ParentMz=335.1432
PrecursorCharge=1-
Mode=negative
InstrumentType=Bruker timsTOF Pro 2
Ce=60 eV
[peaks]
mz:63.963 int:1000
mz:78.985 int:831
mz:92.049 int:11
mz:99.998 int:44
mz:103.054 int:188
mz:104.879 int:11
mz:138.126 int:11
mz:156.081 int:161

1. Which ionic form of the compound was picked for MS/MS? [M-H]-
2. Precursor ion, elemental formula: C17H23N2O3S-
3. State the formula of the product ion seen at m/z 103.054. C8H7-
4. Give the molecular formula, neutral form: C17H24N2O3S
5. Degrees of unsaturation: 7
6. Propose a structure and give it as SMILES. O=S(C)(=O)CCC(C)NC(=O)N1CCC=C(c2ccccc2)C1
